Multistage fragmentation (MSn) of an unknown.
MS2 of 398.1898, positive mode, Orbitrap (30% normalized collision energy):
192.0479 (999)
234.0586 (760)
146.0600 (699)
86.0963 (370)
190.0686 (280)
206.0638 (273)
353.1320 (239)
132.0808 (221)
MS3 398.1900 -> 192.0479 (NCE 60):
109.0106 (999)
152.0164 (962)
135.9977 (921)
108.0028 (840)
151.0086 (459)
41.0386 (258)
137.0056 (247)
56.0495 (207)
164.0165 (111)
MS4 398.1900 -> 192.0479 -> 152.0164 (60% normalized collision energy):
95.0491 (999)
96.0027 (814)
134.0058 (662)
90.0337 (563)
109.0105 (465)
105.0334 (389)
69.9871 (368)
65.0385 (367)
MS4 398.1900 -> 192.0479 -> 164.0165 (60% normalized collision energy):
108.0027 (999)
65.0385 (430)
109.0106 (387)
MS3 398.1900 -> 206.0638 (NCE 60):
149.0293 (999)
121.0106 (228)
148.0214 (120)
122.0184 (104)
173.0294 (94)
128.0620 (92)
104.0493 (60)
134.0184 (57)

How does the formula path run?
C22H28N3O2S+ -(C12H18N2O)-> C10H10NOS+ -(C3H4)-> C7H6NOS+
C22H28N3O2S+ -(C12H18N2O)-> C10H10NOS+ -(C2H4)-> C8H6NOS+
C22H28N3O2S+ -(C11H16N2O)-> C11H12NOS+
adduct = [M+H]+
formula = C22H27N3O2S
smiles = CCNC(C)CNC(=O)c1ccccc1SCC(=O)N1CCc2ccccc21
